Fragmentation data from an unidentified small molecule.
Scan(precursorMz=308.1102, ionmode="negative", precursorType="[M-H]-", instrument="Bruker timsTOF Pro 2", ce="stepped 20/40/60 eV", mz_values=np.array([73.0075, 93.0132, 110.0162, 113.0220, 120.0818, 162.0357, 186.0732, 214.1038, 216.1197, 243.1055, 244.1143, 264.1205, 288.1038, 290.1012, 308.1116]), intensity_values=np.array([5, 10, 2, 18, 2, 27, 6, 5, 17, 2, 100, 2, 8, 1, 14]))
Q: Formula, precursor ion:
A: C16H16F2NO3-
Q: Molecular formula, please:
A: C16H17F2NO3
Q: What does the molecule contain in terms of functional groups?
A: carboxylic acid; amide; benzene ring; pyrrolidine; aryl fluoride
Q: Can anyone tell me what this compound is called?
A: 1-(2,5-difluorobenzoyl)-octahydro-1H-indole-2-carboxylic acid
Q: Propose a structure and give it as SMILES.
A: O=C(O)C1CC2CCCCC2N1C(=O)c1cc(F)ccc1F
